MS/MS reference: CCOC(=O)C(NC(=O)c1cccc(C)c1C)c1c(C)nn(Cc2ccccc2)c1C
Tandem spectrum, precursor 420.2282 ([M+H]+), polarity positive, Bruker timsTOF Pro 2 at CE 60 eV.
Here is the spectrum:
data <- data.frame(moz = c(91.0547, 105.0703, 109.0765, 122.0718, 125.0716, 133.0653),
  intensity = c(1.00, 0.07, 0.02, 0.04, 0.03, 0.06))
Ion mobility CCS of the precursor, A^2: 209.5
